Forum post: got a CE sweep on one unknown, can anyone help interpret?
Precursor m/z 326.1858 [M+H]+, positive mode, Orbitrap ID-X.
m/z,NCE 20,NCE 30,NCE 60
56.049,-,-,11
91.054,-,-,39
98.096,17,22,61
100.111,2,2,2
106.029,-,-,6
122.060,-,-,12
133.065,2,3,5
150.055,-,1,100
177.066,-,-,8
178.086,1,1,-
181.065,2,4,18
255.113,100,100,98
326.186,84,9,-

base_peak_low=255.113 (C15H15N2O2+); base_peak_high=150.055 (C8H8NO2+)
{"fragments": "255.113 C15H15N2O2+, 150.055 C8H8NO2+, 122.060 C7H8NO+, 98.096 C6H12N+, 91.054 C7H7+, 56.049 C3H6N+", "formula": "C19H23N3O2", "name": "N-BENZYL-6-OXO-1-[2-(PYRROLIDIN-1-YL)ETHYL]-1,6-DIHYDROPYRIDINE-3-CARBOXAMIDE", "smiles": "O=C(NCc1ccccc1)c1ccc(=O)n(CCN2CCCC2)c1"}
